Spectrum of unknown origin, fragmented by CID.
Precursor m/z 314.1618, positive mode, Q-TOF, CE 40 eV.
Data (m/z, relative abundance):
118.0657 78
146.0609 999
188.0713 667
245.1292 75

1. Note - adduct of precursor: [M+H]+
2. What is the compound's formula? C16H19N5O2
3. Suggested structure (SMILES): CC(=O)N1CCc2cc(C(=O)NCCCn3cncn3)ccc21
